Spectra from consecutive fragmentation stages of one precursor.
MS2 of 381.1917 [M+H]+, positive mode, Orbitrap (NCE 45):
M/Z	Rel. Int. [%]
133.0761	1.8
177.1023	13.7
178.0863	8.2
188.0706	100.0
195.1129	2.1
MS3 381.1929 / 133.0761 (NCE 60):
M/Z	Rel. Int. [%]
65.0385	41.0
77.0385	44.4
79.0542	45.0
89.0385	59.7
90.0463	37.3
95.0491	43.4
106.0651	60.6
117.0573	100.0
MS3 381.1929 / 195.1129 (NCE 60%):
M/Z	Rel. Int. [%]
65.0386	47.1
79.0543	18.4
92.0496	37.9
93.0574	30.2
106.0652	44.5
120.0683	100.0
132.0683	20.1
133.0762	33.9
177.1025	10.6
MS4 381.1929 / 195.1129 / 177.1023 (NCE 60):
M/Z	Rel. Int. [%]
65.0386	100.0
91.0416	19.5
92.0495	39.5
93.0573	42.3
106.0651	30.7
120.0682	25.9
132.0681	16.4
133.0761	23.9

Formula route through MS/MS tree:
C21H25N4O3+, minus C13H16N2O3 gives C8H9N2+
1. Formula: C21H24N4O3
2. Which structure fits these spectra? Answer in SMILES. CC1(C)C(=O)Nc2cc(C(=O)NCc3cccc(N4CCOCC4)n3)ccc21
